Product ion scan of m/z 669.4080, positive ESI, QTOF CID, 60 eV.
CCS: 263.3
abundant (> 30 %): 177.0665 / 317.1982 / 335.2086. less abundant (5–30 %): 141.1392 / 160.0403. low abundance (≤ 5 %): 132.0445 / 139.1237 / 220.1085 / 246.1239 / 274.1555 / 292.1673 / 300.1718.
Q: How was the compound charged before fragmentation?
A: [2M+H]+
Q: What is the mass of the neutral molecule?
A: 334.2005
Q: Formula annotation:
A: C17H26N4O3
Q: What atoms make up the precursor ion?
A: C34H53N8O6+
Q: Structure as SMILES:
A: CC(C)(O)CN1CCN(C(=O)c2ccc(CNC(N)=O)cc2)CC1
